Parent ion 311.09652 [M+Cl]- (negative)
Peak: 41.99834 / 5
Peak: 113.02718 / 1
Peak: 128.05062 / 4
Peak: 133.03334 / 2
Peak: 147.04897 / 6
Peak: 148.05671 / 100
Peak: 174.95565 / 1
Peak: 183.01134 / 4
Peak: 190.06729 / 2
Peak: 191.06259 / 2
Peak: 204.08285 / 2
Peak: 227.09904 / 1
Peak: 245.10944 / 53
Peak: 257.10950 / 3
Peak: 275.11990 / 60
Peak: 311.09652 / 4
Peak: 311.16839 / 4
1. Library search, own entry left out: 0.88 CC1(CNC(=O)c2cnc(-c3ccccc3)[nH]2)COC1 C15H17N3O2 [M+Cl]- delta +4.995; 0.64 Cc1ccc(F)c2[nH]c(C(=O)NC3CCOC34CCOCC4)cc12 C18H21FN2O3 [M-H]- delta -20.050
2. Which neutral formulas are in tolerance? C15H17FN2O2 (-1.0 ppm), C7H19ClF2N6O (-2.1 ppm), C16H21O2P (-2.9 ppm), C17H21ClO (-3.5 ppm); 12 CHNOPSFCl formulas within 5 ppm
3. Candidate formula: C15H17FN2O2
4. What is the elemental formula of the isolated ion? C15H17ClFN2O2-
5. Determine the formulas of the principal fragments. 275.11990 C15H16FN2O2-; 245.10944 C14H14FN2O-; 148.05671 C9H7FN-; 147.04897 C9H6FN-; 41.99834 CNO-
6. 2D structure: c1c(C(=O)NC2(CCO)CC2)[nH]c2cc(F)cc(C)c12
7. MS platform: Orbitrap ID-X, MSn scans merged into one pseudo-MS2
8. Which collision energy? merged NCE 15/20/40/60
